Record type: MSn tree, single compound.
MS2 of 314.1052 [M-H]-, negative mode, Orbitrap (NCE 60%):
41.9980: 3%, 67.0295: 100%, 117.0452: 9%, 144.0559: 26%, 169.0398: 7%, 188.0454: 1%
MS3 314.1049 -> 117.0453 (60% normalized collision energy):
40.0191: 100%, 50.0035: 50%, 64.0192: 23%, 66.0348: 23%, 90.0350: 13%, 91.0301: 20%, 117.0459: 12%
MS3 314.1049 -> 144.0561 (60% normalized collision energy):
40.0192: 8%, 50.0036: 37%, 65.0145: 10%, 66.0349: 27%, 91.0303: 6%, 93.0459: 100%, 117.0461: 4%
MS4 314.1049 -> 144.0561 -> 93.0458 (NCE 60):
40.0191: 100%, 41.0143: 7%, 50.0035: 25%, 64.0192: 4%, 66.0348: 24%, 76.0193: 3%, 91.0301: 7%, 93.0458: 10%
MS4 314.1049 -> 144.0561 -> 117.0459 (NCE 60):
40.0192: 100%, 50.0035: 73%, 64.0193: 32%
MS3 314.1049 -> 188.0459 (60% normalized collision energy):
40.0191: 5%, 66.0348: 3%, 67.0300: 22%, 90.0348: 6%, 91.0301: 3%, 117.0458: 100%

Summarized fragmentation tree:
C18H12N5O- -(C10H6N2O)-> C8H6N3- -(C3HN)-> C5H5N2-
C18H12N5O- -(C10H6N2O)-> C8H6N3- -(CHN)-> C7H5N2-
Elemental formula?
C18H13N5O
Q: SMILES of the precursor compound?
c12cccc(NC(=O)c3ccc(-n4cccn4)nc3)c1cccn2
